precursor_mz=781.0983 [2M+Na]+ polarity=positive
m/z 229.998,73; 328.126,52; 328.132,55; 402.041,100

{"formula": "C16H18BrN3O3", "precursor_ion": "C32H36Br2N6NaO6+", "smiles": "Cc1cc(CCNC(=O)N2CCOc3cccc(Br)c3C2)on1", "name": "6-bromo-N-[2-(3-methyl-1,2-oxazol-5-yl)ethyl]-2,3,4,5-tetrahydro-1,4-benzoxazepine-4-carboxamide", "instrument": "Bruker timsTOF Pro 2", "collision_energy": "60 eV", "ccs": "238.5"}
